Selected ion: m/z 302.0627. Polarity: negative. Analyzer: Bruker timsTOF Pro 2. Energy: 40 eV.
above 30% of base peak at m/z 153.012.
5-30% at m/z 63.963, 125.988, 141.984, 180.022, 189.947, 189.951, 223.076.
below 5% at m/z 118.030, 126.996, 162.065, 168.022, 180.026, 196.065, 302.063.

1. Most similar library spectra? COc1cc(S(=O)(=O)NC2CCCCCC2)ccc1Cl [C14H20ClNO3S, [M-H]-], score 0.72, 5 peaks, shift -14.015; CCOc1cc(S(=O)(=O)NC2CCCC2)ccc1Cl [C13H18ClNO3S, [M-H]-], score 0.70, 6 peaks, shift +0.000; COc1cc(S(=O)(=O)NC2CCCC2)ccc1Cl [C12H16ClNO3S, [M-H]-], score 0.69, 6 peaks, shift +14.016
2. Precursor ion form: [M-H]-
3. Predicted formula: C13H18ClNO3S
4. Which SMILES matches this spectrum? COc1cc(S(=O)(=O)NC2CCCCC2)ccc1Cl
5. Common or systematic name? 4-chloro-N-cyclohexyl-3-methoxybenzene-1-sulfonamide
